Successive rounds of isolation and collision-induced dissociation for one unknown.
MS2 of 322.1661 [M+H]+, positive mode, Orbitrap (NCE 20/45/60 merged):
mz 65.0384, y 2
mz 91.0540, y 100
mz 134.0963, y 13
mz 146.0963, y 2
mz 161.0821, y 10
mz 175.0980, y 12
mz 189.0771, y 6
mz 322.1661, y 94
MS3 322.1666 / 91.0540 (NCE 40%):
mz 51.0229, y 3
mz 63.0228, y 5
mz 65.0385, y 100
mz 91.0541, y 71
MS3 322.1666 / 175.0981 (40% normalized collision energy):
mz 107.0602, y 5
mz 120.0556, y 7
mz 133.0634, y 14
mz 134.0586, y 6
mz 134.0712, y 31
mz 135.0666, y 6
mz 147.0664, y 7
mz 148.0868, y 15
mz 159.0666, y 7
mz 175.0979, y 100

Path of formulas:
C18H20N5O+, minus C11H13N5O gives C7H7+
C18H20N5O+, minus C9H9NO gives C9H11N4+
Formula	C18H19N5O
Smiles	Cn1c(N2CCN(Cc3ccccc3)C(=O)C2)nc2cccnc21
